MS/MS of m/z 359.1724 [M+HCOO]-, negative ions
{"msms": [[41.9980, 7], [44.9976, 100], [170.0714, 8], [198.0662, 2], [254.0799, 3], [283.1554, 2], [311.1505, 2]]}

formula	C17H22N4O2
fragments	41.9980 CNO-
smiles	CCC(C)C(CO)NC(=O)c1cccc(Nc2ncccn2)c1
instrument	Orbitrap ID-X
collision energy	NCE 60
